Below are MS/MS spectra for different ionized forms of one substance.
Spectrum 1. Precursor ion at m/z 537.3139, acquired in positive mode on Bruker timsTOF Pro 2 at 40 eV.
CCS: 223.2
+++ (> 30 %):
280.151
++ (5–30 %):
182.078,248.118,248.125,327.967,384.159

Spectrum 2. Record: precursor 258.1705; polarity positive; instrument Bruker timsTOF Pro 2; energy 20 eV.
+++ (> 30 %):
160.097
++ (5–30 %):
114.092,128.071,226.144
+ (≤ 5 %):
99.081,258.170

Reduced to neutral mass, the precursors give 257.1623 from 537.3139 as [2M+Na]+, 257.1632 from 258.1705 as [M+H]+.
FORMULA: C13H23NO4
FRAGMENTS: from the [M+H]+ precursor, 226.144 C12H20NO3+, 160.097 C7H14NO3+, 128.071 C6H10NO2+, 114.092 C6H12NO+, 99.081 C6H11O+
NAME: 1-(3,3-dimethylbutanoyl)-2-(methoxymethyl)pyrrolidine-2-carboxylic acid
SMILES: O=C(O)C1(COC)CCCN1C(=O)CC(C)(C)C
